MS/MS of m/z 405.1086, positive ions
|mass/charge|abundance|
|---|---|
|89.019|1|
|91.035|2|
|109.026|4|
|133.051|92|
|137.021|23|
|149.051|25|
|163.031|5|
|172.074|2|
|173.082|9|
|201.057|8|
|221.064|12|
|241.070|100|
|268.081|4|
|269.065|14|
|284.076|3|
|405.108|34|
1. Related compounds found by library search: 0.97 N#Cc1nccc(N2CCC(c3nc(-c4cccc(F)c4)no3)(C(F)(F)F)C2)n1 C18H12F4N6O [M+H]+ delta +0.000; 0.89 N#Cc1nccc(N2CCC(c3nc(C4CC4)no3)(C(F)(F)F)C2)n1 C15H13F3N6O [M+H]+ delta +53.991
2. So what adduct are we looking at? [M+H]+
3. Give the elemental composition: C18H12F4N6O
4. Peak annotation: 241.070 C10H8F3N4+, 149.051 C8H6FN2+, 133.051 C6H5N4+
5. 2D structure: N#Cc1nccc(N2CCC(c3nc(-c4ccc(F)cc4)no3)(C(F)(F)F)C2)n1
6. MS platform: Bruker timsTOF Pro 2
7. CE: 40 eV
8. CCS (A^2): 195.8
